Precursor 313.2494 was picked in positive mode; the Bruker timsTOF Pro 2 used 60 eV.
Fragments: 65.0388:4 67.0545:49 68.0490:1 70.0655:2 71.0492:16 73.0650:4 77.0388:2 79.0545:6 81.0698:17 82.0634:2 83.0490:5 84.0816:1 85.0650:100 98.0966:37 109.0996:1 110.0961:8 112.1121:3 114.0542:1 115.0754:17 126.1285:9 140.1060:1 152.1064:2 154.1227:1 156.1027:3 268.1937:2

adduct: [M+H]+
formula: C17H32N2O3
smiles: C1CCC(C)N(C(=O)COCC2CCCO2)C1CCN(C)C
name: 1-{2-[2-(dimethylamino)ethyl]-6-methylpiperidin-1-yl}-2-[(oxolan-2-yl)methoxy]ethan-1-one
